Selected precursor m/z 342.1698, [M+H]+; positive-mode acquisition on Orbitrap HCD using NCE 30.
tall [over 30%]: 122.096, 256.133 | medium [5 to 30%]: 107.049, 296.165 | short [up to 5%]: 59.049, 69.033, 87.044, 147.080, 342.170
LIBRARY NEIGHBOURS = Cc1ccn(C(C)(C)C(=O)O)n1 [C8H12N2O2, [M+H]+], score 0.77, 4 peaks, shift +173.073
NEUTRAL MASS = 341.1627
CANDIDATE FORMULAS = C18H25F2NOS (+0.1 ppm), C20H23NO4 (-0.5 ppm), C13H23N7O2S (-2.6 ppm), C15H23F4NO3 (+3.3 ppm), C17H24FNO5 (-3.9 ppm); 22 CHNOPSFCl formulas within 5 ppm
FORMULA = C20H23NO4
FRAGMENTS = 296.165 C19H22NO2+, 256.133 C16H18NO2+, 122.096 C8H12N+
DIAGNOSTIC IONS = 107.049 = hydroxybenzyl
CLASS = Benzenoids > Benzene and substituted derivatives > Phenoxyacetic acid derivatives
SMILES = Cc1cc(C)cc(NC(=O)Cc2ccc(OC(C)(C)C(=O)O)cc2)c1
NAME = Efaproxiral
